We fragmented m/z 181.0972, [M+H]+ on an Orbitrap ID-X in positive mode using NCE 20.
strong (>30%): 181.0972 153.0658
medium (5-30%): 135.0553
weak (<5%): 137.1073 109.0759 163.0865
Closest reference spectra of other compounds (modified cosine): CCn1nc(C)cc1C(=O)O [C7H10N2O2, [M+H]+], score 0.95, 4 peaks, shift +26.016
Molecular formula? C9H12N2O2
Structure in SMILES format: CCn1nc(C2CC2)cc1C(=O)O
